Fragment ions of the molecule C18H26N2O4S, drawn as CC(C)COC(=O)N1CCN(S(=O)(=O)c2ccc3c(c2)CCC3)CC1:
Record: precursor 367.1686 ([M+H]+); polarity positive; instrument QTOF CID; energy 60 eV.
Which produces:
m_z = { 117.0702, 85.0760, 115.0545, 91.0545, 145.0766 };
intensity = { 100, 95, 82, 39, 6 };
annotation = ["C9H9+", "C4H9N2+", "C9H7+", "C7H7+", ""]
CCS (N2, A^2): 187.6
